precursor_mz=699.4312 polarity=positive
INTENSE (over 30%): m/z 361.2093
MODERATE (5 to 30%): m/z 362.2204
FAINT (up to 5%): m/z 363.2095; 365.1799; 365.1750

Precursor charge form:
[2M+Na]+
Q: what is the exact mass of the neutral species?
338.2206
Assigned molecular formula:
C18H30N2O4
The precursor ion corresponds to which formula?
C36H60N4NaO8+
Which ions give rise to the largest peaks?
361.2093 C18H30N2NaO4+
Which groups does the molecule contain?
amide, piperidine
Any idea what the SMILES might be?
C1(C(=O)N2CCCCC2C(=O)N(CC)CC2CCOC2)CCCO1
Which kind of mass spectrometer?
Bruker timsTOF Pro 2
Collision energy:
60 eV
Collision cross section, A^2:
255.1
